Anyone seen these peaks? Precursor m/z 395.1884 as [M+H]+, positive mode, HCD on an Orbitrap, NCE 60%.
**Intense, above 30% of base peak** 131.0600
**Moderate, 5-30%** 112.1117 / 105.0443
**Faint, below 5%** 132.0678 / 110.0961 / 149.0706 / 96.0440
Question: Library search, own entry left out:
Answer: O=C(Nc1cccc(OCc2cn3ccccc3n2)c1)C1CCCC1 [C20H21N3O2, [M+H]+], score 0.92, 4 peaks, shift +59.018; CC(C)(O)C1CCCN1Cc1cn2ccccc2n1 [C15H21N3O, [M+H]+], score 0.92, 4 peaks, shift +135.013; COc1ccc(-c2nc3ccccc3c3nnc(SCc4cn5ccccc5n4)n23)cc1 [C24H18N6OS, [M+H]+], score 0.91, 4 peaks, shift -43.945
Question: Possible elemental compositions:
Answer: C17H24ClFN8 (+3.7 ppm), C22H26N4OS (-4.1 ppm), C14H28ClFN8S (-4.8 ppm); 49 CHNOPSFCl formulas within 5 ppm
Question: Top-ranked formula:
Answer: C22H26N4OS
Question: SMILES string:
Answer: CN1CCC(CNC(=O)c2ccccc2SCc2cn3ccccc3n2)CC1
